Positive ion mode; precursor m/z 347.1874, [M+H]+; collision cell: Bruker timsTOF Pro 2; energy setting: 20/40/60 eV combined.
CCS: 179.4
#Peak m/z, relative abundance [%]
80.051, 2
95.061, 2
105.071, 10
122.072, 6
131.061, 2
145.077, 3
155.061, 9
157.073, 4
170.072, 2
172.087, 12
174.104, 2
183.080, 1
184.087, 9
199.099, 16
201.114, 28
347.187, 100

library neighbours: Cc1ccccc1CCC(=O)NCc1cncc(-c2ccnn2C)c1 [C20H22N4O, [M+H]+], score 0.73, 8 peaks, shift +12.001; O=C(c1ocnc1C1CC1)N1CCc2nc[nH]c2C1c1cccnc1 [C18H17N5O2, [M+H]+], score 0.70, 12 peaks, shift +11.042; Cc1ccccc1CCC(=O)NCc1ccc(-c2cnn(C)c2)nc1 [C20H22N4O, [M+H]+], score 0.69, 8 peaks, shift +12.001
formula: C21H22N4O
fragments: 201.114 C11H13N4+; 199.099 C11H11N4+; 184.087 C11H10N3+; 172.087 C10H10N3+; 155.061 C10H7N2+; 145.077 C9H9N2+; 122.072 C6H8N3+; 105.071 C8H9+
groups: amide, benzene ring, pyridine, imidazole
smiles: CC(CC(=O)N1CCc2nc[nH]c2C1c1cccnc1)c1ccccc1
